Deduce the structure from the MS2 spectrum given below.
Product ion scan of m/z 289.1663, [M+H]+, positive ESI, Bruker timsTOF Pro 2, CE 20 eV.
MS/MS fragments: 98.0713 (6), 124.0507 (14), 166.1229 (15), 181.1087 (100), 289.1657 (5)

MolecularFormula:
C15H20N4O2
What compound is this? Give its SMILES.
Cc1cccc(OC(C)CNC(=O)Nc2cnn(C)c2)c1
